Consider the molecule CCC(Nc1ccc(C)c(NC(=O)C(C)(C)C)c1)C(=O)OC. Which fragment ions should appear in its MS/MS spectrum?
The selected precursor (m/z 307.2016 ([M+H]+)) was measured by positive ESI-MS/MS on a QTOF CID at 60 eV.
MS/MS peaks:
106.0661	18	C7H8N+
107.0738	17	C7H9N+
120.0814	25
121.0777	34	C7H9N2+
131.0734	20	C9H9N+
133.0769	43	C8H9N2+
147.0928	100	C9H11N2+
163.1238	18	C10H15N2+
